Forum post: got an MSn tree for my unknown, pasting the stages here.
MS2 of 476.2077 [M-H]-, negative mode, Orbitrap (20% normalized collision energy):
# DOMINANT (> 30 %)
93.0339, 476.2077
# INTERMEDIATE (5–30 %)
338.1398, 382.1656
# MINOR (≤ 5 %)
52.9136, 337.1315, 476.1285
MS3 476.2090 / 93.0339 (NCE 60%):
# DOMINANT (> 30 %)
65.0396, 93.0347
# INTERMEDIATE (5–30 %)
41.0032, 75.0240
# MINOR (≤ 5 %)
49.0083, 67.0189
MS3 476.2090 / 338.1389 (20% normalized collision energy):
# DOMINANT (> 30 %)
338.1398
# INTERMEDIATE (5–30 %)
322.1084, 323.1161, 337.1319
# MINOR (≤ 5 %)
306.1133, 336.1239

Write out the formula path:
C28H30NO6-, minus C22H25NO5 gives C6H5O-
C28H30NO6-, minus C8H10O2 gives C20H20NO4-
{"formula": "C28H31NO6", "smiles": "O(CCOc1ccccc1)C(=O)C1=C(C)NC2=C(C(=O)CC(C)(C)C2)C1c1ccc(OC)c(O)c1"}
